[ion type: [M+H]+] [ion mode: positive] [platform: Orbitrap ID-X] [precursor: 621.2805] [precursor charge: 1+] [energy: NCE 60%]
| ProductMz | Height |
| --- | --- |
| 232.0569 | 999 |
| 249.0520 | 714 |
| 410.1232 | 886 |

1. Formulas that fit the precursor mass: C24H44ClF3N6O5S (-0.4 ppm), C33H35F3N6O3 (+1.5 ppm), C20H42F5N6O8P (+1.7 ppm), C27H43ClF6N4OS (-2.9 ppm); 318 CHNOPSFCl formulas within 5 ppm
2. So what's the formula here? C33H35F3N6O3
3. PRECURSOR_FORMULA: C33H36F3N6O3+
4. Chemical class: Benzimidazoles
5. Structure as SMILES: C1CC(O)CCC1n1c(Nc2n[nH]c3ccc(-c4ccccc4OC(F)(F)F)cc23)nc2cc(C(=O)NCCC(C)C)ccc21
6. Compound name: IRAK inhibitor 4
